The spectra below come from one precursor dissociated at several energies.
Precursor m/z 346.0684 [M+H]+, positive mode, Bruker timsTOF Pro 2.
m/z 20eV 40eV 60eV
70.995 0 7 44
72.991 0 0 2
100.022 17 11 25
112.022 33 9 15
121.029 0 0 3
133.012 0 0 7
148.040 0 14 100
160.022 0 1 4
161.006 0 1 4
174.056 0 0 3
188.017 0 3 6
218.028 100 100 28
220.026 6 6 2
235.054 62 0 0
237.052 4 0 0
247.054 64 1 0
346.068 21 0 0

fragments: 247.054 C12H11N2O2S+, 235.054 C11H11N2O2S+, 218.028 C11H8NO2S+, 112.022 C5H6NS+, 100.022 C4H6NS+
formula: C16H15N3O2S2
smiles: c1csc(CCNCc2csc(-c3ccc4c(c3)OCO4)n2)n1
